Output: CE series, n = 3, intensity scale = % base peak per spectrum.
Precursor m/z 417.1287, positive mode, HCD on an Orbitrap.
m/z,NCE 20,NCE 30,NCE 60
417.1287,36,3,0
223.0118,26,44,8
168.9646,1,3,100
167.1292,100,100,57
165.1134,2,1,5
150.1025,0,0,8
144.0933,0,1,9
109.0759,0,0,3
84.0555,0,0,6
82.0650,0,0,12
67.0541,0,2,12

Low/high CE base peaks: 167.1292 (C8H15N4+) / 168.9646 (C7H6Br+).
Question: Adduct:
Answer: [M+H]+
Question: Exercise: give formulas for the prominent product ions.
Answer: 223.0118 C11H12Br+; 168.9646 C7H6Br+; 167.1292 C8H15N4+; 82.0650 C5H8N+; 67.0541 C5H7+
Question: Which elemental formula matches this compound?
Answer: C20H25BrN4O
Question: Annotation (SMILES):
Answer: C1CCCC1(C(=O)N1CCC(c2nncn2C)CC1)c1cccc(Br)c1
